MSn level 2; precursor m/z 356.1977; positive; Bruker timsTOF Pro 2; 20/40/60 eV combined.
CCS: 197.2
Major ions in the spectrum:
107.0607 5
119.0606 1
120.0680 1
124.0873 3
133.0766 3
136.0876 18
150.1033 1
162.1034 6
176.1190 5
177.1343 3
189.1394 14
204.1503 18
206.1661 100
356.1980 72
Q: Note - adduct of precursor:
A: [M+H]+
Q: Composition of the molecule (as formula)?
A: C20H25N3O3
Q: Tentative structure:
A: COc1ccc(O)c(C(=O)NCc2ccc(N3CCC(C)CC3)nc2)c1
